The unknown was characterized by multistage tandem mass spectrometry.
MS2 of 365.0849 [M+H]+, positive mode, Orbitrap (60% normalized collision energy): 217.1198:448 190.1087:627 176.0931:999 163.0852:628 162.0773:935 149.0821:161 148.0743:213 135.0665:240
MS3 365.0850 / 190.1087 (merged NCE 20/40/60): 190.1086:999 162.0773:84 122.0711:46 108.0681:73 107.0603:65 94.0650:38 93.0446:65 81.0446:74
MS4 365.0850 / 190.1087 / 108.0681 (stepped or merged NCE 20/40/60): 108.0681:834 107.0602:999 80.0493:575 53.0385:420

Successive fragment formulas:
C14H17N6O2S2+, minus C5H5NO2S2 gives C9H12N5+
{"formula": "C14H16N6O2S2", "smiles": "n12ncc(N3CCN(S(=O)(=O)c4cccs4)CC3)cc1nnc2C", "name": "1-{3-METHYL-[1,2,4]TRIAZOLO[4,3-B]PYRIDAZIN-7-YL}-4-(THIOPHENE-2-SULFONYL)PIPERAZINE"}
